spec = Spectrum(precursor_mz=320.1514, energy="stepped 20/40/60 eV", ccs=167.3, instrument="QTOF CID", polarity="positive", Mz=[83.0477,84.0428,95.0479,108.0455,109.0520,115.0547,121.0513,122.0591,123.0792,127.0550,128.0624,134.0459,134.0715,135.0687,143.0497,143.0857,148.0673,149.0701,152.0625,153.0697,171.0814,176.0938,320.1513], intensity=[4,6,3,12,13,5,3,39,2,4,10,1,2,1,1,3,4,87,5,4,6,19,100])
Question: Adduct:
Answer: [M+H]+
Question: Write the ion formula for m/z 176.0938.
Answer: C8H10N5+
Question: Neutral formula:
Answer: C18H17N5O
Question: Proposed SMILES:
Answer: Cc1cc(NCCOc2cccc3ccccc23)n2ncnc2n1
